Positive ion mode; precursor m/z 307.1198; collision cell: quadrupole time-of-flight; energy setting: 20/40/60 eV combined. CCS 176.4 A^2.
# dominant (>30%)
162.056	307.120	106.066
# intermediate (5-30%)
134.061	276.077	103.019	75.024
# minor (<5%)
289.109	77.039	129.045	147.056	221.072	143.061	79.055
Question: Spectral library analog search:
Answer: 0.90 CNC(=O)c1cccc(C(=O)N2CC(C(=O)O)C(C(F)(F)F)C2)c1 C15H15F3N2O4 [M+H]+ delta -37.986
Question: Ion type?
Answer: [M+H]+
Question: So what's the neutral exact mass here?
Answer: 306.1117
Question: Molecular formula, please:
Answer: C17H14N4O2
Question: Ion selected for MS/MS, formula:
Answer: C17H15N4O2+
Question: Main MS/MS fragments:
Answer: 162.056 C9H8NO2+; 134.061 C8H8NO+; 106.066 C7H8N+
Question: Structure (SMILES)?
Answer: CNC(=O)c1cccc(C(=O)Nc2cnc3ccccc3n2)c1
